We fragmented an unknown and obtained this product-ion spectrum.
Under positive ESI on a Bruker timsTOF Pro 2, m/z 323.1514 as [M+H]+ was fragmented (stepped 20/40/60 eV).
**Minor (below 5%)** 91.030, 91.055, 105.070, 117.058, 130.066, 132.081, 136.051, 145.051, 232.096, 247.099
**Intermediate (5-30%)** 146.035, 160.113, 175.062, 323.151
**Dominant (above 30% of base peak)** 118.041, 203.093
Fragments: 203.093 C10H11N4O+, 175.062 C8H7N4O+, 160.113 C11H14N+, 146.035 C7H4N3O+, 118.041 C6H4N3+
Formula: C18H18N4O2
Smiles: O=C(c1ccc2nc[nH]c2n1)N1CCCOC(c2ccccc2)C1
